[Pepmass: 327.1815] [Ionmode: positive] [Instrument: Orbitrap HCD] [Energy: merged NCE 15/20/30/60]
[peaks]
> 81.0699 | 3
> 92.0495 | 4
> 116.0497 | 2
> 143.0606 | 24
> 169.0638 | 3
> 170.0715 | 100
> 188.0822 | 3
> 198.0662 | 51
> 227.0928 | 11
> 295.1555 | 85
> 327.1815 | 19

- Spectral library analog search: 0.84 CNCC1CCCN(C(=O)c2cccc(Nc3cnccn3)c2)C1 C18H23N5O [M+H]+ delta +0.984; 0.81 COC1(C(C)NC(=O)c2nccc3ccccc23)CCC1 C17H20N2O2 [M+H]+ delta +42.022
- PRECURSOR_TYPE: [M+H]+
- Possible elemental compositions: C18H22N4O2 (-0.2 ppm), C10H24ClFN8O (-1.0 ppm), C15H26ClF3N2 (+1.7 ppm), C15H31FO2S2 (-2.2 ppm); 17 CHNOPSFCl formulas within 5 ppm
- Candidate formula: C18H22N4O2
- What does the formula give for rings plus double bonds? 10
- Putative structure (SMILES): c1cc(Nc2cnccn2)cc(C(=O)N2CCC(C)(OC)CC2)c1
